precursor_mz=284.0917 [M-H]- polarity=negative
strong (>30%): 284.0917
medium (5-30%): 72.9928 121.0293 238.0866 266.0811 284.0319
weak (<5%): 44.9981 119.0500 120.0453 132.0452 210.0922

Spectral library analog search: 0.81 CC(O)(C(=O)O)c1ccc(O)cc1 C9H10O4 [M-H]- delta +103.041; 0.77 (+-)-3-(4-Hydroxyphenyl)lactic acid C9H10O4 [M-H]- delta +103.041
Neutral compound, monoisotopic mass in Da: 285.1001
Provide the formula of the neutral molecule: C16H15NO4
Compound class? Benzoic acids and derivatives
SMILES: O=C(O)C(O)C(NC(=O)c1ccccc1)c1ccccc1
MS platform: Orbitrap ID-X
Which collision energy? NCE 20%
